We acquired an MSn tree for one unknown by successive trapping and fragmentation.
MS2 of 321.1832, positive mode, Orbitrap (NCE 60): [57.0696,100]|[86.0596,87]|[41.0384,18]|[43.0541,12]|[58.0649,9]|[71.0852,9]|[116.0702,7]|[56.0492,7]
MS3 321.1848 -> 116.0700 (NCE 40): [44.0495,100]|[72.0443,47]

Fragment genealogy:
C14H29N2O4S+ -(C9H19NO2S)-> C5H10NO2+
ADDUCT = [M+H]+
FORMULA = C14H28N2O4S
SMILES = CNC(=O)C1CN(S(=O)(=O)CC(C(C)C)C(C)C)CCO1
